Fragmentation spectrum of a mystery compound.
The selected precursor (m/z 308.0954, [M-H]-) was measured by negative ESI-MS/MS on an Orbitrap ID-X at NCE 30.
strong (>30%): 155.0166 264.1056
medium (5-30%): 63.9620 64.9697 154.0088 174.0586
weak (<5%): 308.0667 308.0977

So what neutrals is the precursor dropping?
CO2 (carbon dioxide) to 264.1056
Anyone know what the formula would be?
C15H19NO4S
Structural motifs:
carboxylic acid; sulfonamide; benzene ring
SMILES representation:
CC1=CC(C)CN(S(=O)(=O)c2ccc(C(=O)O)c(C)c2)C1
